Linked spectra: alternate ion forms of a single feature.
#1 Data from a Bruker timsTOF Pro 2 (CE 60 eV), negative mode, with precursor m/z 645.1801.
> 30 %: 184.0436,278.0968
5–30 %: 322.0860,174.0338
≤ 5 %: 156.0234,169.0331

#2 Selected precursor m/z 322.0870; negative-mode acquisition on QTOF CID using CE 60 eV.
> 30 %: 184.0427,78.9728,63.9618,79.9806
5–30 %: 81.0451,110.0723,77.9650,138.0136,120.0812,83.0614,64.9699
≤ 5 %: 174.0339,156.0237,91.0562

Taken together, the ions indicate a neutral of 323.0937 from 645.1801 as [2M-H]-; 323.0943 from 322.0870 as [M-H]-.
Empirical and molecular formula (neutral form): C14H17N3O4S. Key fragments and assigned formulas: from the [M-H]- precursor, 184.0427 C8H10NO2S-, 81.0451 C4H5N2-, 79.9806 H2NO2S-, 78.9728 HNO2S-, 63.9618 O2S-. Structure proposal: CCc1ccc(C(=O)O)cc1S(=O)(=O)NCc1cnn(C)c1.
